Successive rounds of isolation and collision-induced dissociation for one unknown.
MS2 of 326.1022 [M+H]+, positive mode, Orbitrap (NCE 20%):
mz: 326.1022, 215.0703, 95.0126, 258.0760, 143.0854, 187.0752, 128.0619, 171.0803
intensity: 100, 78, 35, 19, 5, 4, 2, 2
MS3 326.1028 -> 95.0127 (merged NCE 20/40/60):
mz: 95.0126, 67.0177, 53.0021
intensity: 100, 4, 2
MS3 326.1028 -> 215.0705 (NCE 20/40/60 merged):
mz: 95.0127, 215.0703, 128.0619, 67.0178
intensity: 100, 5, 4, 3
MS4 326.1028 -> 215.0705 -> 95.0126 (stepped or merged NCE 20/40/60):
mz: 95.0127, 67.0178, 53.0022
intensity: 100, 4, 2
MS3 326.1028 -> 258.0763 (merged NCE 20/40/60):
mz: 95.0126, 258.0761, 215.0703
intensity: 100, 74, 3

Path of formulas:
C18H16NO5+ -(C13H13NO3)-> C5H3O2+
C18H16NO5+ -(C5H5NO2)-> C13H11O3+ -(C8H8O)-> C5H3O2+
C18H16NO5+ -(C4H4O)-> C14H12NO4+
Formula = C18H15NO5
Smiles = O=C(NCCc1ccc(OC(=O)c2ccco2)cc1)c1ccco1
